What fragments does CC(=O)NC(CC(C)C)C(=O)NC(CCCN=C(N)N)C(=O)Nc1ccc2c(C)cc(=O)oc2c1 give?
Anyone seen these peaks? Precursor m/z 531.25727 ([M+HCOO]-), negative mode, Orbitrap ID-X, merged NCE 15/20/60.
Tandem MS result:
112.04006(3) C5H6NO2-;
174.05563(100) C10H8NO2-;
226.15553(6) C11H20N3O2-;
268.16601(6) C13H22N3O3-;
288.13449(6) C15H18N3O3-;
485.25020(99) C24H33N6O5-
